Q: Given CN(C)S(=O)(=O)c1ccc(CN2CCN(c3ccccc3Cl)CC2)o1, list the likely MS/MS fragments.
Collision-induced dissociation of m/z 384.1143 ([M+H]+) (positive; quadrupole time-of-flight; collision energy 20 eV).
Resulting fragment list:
124.077:999 188.038:83 195.069:205 275.095:193 384.115:932
CCS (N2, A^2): 182.6
